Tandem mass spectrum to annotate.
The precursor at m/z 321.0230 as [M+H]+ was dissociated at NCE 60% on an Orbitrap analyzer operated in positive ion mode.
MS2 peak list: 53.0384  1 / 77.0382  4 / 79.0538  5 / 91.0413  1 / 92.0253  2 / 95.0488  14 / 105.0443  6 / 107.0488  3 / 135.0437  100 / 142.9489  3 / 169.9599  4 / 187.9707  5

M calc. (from [M+H]+): 321.0230 - 1.0073 = 320.0157 Da
Elemental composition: C14H13BrN2O2, -1.0 ppm, RDBE 9.
Fragment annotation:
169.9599 C6H5BrN+, loss of C8H9NO2
135.0437 C8H7O2+, loss of C6H7BrN2; methylenedioxybenzyl or methoxybenzoyl
105.0443 C6H5N2+, loss of C8H9BrO2
95.0488 C6H7O+, loss of C8H7BrN2O
79.0538 C6H7+, loss of C8H7BrN2O2
Bond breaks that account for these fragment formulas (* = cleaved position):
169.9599 *c1ccc(Br)c(C)n1
135.0437 *C(=O)c1ccccc1OC
105.0443 *Nc1ccc(*)c(C)n1
95.0488 *Oc1ccccc1*
In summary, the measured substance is COc1ccccc1C(=O)Nc1ccc(Br)c(C)n1, of composition C14H13BrN2O2.
